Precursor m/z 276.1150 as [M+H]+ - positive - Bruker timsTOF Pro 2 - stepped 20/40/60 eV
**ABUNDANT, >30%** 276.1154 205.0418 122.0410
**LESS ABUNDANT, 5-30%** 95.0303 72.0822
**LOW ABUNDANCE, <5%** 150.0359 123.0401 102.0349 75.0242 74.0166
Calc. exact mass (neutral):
275.1070
Proposed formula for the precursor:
C14H15FN3O2+
Major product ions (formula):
205.0418 C10H6FN2O2+; 95.0303 C6H4F+; 72.0822 C4H10N+
What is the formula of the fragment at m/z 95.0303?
C6H4F+
From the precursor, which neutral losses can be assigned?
C4H9N (pyrrolidine) to 205.0418
Identify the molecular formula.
C14H14FN3O2
How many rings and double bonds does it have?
9
Which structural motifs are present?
amide, phenol, benzene ring, pyrrolidine, pyrazole, aryl fluoride
Give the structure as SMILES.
O=C(c1nn(-c2ccccc2F)cc1O)N1CCCC1
Chemical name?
1-(2-fluorophenyl)-3-(pyrrolidine-1-carbonyl)-1H-pyrazol-4-ol
